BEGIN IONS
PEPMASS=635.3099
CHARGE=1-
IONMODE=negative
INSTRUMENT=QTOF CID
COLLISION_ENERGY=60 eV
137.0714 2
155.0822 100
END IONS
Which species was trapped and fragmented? [2M-H]-. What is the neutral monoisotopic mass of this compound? 318.1580. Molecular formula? C17H22N2O4. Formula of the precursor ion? C34H43N4O8-. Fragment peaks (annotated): 155.0822 C7H11N2O2-. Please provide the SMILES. CN1CCC(C(=O)NCC(C)(C(=O)O)c2ccccc2)CC1=O.
